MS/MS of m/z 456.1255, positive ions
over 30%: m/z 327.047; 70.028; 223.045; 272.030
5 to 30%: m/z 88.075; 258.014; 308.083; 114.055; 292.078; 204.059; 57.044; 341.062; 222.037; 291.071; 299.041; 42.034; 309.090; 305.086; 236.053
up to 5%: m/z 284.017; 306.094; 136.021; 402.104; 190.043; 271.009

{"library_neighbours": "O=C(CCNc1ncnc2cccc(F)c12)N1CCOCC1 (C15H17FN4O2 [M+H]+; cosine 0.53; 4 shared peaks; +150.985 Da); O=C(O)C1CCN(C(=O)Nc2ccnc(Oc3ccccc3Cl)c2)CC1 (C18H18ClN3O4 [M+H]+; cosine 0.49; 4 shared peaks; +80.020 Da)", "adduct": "[M+H]+", "neutral_mass": "455.1183", "formula": "C22H22ClN5O2S", "rdbe": "14", "groups": "amide; benzene ring; morpholine; thiophene; aryl chloride", "name": "Apafant", "smiles": "C(CC(=O)N1CCOCC1)c1cc2c(s1)-n1c(C)nnc1CN=C2c1ccccc1Cl", "instrument": "Orbitrap ID-X", "collision_energy": "NCE 60"}
